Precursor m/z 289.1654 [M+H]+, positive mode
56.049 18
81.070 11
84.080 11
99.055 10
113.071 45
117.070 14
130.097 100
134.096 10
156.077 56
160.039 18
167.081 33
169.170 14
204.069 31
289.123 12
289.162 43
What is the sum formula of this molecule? C15H20N4O2. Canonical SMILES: CNC(=O)NC1CN(C(=O)NC2CC2c2ccccc2)C1. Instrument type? Orbitrap ID-X. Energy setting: 30% (normalized).
